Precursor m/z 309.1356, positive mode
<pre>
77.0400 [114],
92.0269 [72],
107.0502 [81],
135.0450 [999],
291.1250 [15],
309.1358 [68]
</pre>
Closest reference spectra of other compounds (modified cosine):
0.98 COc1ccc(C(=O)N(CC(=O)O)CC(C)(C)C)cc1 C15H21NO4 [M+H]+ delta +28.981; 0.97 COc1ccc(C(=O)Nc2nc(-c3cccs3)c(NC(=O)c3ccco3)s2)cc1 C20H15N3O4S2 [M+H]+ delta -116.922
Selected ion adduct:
[M+H]+
Formulas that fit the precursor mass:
C17H16N4O2 (+3.2 ppm), C14H22F2O3S (+8.3 ppm), C14H17F5N2 (-9.3 ppm); 36 CHNOPSFCl formulas within 10 ppm
Provide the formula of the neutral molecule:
C17H16N4O2
Which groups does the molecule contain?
amide, methoxy, benzene ring
Structure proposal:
COc1ccc(C(=O)Nc2ccccc2-c2nncn2C)cc1
MS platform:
Bruker timsTOF Pro 2
Energy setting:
stepped 20/40/60 eV
Collision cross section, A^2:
173.9
